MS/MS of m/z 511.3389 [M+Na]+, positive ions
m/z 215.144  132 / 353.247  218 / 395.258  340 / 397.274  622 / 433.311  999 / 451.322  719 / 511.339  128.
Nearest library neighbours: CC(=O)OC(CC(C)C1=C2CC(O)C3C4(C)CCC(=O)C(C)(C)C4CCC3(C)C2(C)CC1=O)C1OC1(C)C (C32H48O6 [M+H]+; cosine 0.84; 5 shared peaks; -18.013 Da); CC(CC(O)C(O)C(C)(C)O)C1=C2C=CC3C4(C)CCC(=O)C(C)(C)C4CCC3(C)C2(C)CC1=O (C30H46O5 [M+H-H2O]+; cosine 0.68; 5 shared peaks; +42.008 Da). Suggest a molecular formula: C30H48O5. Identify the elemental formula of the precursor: C30H48NaO5+. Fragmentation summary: 451.322 C30H43O3+; 433.311 C30H41O2+; 397.274 C26H37O3+; 395.258 C26H35O3+; 353.247 C24H33O2+; 215.144 C15H19O+. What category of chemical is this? Triterpenoids. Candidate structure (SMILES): CC1CC(C(O)C(C)(C)O)OC2CC3(C)C(=C12)CC(O)C1C2(C)CCC(=O)C(C)(C)C2CCC13C. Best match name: alisol F. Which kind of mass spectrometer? Orbitrap ID-X. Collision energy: NCE 30%.
